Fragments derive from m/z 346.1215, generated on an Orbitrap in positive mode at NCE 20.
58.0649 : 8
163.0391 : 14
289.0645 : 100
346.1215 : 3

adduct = [M+H]+
formula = C17H19N3O3S
fragments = 289.0645 C14H13N2O3S+, 163.0391 C9H7O3+, 58.0649 C3H8N+
name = METHYL 4-({5-ETHYL-4H,5H,6H,7H-[1,3]THIAZOLO[5,4-C]PYRIDIN-2-YL}CARBAMOYL)BENZOATE
smiles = CCN1CCc2nc(NC(=O)c3ccc(C(=O)OC)cc3)sc2C1
